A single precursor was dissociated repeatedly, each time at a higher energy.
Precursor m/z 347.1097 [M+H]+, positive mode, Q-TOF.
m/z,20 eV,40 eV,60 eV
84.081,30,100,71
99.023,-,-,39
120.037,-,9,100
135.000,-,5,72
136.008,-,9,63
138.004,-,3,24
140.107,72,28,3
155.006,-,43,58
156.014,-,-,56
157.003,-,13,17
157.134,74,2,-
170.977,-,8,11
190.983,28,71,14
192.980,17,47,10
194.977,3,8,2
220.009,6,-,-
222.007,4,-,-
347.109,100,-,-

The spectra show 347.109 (C16H22Cl2FN2O+) as the strongest signal at low energy, with 120.037 (C8H5F+) taking its place at high energy.
Elemental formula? C16H21Cl2FN2O. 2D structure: CCC(=O)N1CCC(NC(C)c2c(Cl)ccc(F)c2Cl)CC1.
